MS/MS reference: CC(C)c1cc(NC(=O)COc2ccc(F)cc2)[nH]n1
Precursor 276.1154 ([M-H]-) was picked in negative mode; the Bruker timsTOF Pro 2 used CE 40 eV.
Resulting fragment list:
{"mz_array": [111.0255, 218.1094, 150.0669, 164.0839, 91.0196],
 "intensity_array": [1.00, 0.19, 0.06, 0.04, 0.02],
 "ann": ["C6H4FO-", "C12H13FN3-", "C7H8N3O-", "", ""]}
Ion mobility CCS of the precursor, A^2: 169.1
